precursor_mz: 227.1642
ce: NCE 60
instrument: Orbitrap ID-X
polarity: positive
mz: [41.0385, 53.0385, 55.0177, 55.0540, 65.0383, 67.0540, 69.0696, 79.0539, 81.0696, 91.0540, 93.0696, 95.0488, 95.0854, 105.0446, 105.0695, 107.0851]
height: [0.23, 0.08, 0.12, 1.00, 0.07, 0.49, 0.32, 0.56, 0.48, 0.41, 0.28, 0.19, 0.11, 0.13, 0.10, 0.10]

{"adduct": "[M+H]+", "formula": "C13H22O3", "smiles": "CC(O)C(C)CCCCCC1C=CC(=O)O1", "name": "(2S)-2-[(6S)-7-hydroxy-6-methyloctyl]-2H-furan-5-one"}
